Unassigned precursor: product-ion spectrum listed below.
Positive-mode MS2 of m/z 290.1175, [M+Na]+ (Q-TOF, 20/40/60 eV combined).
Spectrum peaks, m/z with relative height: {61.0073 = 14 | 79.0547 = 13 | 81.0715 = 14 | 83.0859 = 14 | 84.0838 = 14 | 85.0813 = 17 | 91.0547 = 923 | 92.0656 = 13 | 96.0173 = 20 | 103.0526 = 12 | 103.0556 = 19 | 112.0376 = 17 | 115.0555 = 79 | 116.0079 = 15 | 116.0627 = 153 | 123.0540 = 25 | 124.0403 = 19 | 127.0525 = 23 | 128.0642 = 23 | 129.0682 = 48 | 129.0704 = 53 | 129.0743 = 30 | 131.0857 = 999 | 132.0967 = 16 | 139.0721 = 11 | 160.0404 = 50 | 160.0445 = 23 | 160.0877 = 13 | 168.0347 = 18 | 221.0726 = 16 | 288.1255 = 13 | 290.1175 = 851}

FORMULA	C14H21NO2S
SMILES	CCCCS(=O)(=O)NC(c1ccccc1)C1CC1
